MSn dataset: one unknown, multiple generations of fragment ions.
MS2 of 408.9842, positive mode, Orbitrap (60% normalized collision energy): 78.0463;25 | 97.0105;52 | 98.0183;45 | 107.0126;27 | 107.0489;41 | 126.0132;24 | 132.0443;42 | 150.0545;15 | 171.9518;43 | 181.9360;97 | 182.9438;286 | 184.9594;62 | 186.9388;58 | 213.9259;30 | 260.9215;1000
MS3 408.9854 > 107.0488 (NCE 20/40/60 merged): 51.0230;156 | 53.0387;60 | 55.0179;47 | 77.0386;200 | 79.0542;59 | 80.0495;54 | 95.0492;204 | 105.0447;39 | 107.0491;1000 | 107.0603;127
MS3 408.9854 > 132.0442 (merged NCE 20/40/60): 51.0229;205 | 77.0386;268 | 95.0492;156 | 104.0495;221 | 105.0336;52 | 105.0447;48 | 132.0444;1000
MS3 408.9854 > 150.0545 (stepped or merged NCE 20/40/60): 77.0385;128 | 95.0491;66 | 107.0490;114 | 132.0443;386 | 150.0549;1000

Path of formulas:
C16H14BrN2O4S+ -(C8H8BrNO3S)-> C8H6NO+
Adduct: [M+H]+
Formula: C16H13BrN2O4S
Smiles: c1(C(=O)Nc2ccc3c(c2)C(=O)NC3)cc(S(C)(=O)=O)ccc1Br
